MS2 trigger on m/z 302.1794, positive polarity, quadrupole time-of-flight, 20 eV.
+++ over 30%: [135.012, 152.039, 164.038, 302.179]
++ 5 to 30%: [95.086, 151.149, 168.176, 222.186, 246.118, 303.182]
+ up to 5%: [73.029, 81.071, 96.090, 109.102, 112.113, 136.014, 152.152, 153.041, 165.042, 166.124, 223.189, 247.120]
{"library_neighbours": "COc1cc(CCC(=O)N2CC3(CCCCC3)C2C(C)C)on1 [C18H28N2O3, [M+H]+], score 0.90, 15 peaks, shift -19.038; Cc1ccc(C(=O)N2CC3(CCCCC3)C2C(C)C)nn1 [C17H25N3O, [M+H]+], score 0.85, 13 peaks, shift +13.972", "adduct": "[M+H]+", "neutral_mass": "301.1712", "candidate_formulas": "C10H22F3N5O2 (-1.4 ppm), C11H26F2N3O2P (-3.1 ppm), C15H27NO3S (+3.2 ppm), C16H20FN5 (+6.1 ppm); 12 CHNOPSFCl formulas within 10 ppm", "formula": "C15H27NO3S", "precursor_ion": "C15H28NO3S+", "fragments": "246.118 C11H20NO3S+, 222.186 C14H24NO+, 168.176 C11H22N+, 164.038 C5H10NO3S+, 152.039 C4H10NO3S+, 151.149 C11H19+, 135.012 C4H7O3S+, 95.086 C7H11+", "smiles": "CC(C)C1N(C(=O)CCS(C)(=O)=O)CC12CCCCC2"}
